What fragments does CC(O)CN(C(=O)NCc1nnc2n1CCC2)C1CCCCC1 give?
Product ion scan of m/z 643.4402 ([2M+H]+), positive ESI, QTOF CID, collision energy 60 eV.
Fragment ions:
high (30-100%): 165.0777; 158.1545 | mid (5-30%): 122.0714
CCS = 241.8
